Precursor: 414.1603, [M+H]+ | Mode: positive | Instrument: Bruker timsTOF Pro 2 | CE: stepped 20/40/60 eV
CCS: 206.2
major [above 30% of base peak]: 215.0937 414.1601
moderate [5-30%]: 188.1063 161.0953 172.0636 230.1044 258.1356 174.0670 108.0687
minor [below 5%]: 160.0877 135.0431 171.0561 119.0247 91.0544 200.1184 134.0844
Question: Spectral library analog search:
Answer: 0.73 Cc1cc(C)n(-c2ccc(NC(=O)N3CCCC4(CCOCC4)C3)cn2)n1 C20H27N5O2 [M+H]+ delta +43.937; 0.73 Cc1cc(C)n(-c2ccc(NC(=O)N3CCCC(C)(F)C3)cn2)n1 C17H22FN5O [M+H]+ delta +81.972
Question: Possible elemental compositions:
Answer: C20H23N5O3S (+2.1 ppm), C23H19F4N3 (+3.7 ppm), C12H27N7O5S2 (+3.7 ppm), C17H24F5N3OS (-7.3 ppm), C10H24F4N7O4P (-8.1 ppm); 136 CHNOPSFCl formulas within 10 ppm
Question: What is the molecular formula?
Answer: C20H23N5O3S
Question: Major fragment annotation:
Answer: 258.1356 C13H16N5O+, 230.1044 C11H12N5O+, 215.0937 C11H11N4O+
Question: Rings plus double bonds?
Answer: 12
Question: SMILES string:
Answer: Cc1cc(C)n(-c2ccc(NC(=O)NCCS(=O)(=O)Cc3ccccc3)cn2)n1
